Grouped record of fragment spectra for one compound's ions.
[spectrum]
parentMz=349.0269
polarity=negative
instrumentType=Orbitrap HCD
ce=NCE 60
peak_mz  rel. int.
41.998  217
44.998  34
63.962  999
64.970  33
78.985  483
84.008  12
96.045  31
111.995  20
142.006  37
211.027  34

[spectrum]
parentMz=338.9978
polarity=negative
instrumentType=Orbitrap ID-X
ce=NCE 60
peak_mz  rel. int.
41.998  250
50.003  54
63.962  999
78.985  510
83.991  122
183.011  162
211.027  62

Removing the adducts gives 304.0287 from 349.0269 as [M+HCOO]-; 304.0284 from 338.9978 as [M+Cl]-.
1. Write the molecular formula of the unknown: C11H13ClN2O4S
2. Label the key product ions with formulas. from the [M+HCOO]- precursor, 96.045 C5H6NO-, 78.985 CH3O2S-, 64.970 HO2S-, 63.962 O2S-, 41.998 CNO-
3. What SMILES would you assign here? COc1ncc(C(=O)NC2CCS(=O)(=O)C2)cc1Cl
